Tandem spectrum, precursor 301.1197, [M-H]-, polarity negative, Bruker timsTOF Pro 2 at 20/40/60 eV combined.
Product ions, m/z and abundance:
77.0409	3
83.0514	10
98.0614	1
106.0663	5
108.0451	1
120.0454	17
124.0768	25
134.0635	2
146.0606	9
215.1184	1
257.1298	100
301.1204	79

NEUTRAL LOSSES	CO2 (carbon dioxide) to 257.1298
FORMULA	C16H18N2O4
SMILES	c1ccc(C(=O)O)cc1C(=O)NCCCc1c(C)noc1C
NAME	3-{[3-(3,5-dimethyl-1,2-oxazol-4-yl)propyl]carbamoyl}benzoic acid
